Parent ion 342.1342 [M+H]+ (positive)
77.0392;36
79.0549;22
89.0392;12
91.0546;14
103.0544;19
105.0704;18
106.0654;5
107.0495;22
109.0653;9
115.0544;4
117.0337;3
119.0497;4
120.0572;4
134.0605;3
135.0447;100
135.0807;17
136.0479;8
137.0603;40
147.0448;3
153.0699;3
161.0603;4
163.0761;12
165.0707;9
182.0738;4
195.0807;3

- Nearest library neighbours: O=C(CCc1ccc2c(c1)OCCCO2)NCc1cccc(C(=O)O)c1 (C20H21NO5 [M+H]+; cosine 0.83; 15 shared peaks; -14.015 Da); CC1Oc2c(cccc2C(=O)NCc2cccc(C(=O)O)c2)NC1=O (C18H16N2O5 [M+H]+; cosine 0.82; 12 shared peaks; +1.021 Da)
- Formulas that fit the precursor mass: C13H25Cl2N3O3 (-1.1 ppm), C19H19NO5 (+1.8 ppm), C13H21F2NO7 (-4.9 ppm); 58 CHNOPSFCl formulas within 10 ppm
- Predicted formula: C19H19NO5
- Formula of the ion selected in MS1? C19H20NO5+
- Deduced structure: COc1ccc2c(c1)OCC(C(=O)NCc1cccc(C(=O)O)c1)C2
- Instrument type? Bruker timsTOF Pro 2
- CE: 60 eV
- Collision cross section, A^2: 180.9
